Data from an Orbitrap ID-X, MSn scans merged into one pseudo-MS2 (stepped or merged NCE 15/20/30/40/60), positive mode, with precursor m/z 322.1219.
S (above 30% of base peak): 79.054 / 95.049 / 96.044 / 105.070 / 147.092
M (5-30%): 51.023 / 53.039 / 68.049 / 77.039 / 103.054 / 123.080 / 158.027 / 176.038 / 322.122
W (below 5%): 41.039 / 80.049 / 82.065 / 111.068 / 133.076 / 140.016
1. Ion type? [M+H]+
2. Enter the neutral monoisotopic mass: 321.1147
3. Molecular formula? C15H19N3O3S
4. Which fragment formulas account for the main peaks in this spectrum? 147.092 C9H11N2+, 105.070 C8H9+, 103.054 C8H7+, 77.039 C6H5+, 68.049 C4H6N+
5. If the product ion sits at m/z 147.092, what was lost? C6H9NO3S
6. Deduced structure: Cc1cc(C)cc(-c2noc(CC3CNCCS3(=O)=O)n2)c1
